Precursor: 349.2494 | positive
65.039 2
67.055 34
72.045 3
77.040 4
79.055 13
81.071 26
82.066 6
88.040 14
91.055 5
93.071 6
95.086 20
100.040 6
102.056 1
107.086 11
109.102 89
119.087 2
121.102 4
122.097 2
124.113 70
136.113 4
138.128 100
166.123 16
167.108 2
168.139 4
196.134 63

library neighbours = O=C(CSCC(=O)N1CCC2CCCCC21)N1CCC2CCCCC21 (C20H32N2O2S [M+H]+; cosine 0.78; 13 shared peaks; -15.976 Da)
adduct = [M+H]+
neutral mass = 348.2413
formula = C20H32N2O3
groups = amide, pyrrolidine
smiles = O=C(COCC(=O)N1CCC2CCCCC21)N1CCC2CCCCC21
instrument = Bruker timsTOF Pro 2
collision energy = 60 eV
ccs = 192.9
